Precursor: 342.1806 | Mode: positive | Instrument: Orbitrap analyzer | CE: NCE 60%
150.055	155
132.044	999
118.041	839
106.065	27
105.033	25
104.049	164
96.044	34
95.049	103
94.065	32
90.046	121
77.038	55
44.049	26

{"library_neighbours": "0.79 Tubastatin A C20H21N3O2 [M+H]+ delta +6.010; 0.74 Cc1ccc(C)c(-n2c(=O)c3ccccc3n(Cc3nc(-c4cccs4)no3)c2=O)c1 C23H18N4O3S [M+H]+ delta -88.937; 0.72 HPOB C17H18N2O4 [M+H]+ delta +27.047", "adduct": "[M+H]+", "formula": "C19H23N3O3", "fragments": "150.055 C8H8NO2+; 132.044 C8H6NO+; 104.049 C7H6N+", "smiles": "CCCCN(Cc1ccc(C(=O)NO)cc1)C(=O)Nc1ccccc1", "name": "Nexturastat A"}
